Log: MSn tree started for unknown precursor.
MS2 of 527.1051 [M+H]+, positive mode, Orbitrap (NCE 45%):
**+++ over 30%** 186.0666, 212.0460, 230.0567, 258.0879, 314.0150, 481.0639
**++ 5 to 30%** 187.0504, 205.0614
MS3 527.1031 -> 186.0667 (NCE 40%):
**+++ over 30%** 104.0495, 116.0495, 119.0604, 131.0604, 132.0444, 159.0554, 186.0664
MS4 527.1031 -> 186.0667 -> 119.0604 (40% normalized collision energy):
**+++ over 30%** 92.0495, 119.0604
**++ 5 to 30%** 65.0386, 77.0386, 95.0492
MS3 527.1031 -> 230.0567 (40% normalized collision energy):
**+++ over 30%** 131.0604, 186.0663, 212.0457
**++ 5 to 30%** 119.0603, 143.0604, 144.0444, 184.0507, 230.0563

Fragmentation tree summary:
C24H18ClF2N6O4+ -(C14H10ClF2N3O3)-> C10H8N3O+
Formula	C24H17ClF2N6O4
Name	Mycro3
Smiles	CCOC(=O)c1cnn(-c2ccccc2)c1NC(=O)c1cc2nc(-c3ccco3)cc(C(F)(F)Cl)n2n1
